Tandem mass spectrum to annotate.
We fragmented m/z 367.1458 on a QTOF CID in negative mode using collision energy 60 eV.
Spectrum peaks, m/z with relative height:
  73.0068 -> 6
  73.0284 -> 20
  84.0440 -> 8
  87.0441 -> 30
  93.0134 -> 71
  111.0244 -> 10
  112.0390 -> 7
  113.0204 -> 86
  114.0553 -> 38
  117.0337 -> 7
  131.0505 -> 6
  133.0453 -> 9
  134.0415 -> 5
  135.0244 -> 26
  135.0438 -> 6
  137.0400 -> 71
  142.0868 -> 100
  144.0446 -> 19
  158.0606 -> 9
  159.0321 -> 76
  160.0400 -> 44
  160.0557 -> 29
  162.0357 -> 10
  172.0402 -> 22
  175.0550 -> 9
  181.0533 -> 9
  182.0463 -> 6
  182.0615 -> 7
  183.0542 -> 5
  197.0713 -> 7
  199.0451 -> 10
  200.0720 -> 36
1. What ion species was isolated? [M-H]-
2. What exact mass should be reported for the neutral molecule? 368.1548
3. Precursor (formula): C18H21F2N2O4-
4. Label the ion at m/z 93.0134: C6H2F-
5. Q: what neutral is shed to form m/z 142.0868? C11H9F2NO2
6. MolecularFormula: C18H22F2N2O4
7. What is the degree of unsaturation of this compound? 8
8. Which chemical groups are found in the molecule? carboxylic acid, amide, benzene ring, aryl fluoride
9. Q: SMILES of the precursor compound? c1cc(F)c(C(CC(=O)N(CC(C)C(=O)O)C2CC2)NC(C)=O)c(F)c1
10. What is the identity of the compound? 3-[N-cyclopropyl-3-(2,6-difluorophenyl)-3-acetamidopropanamido]-2-methylpropanoic acid
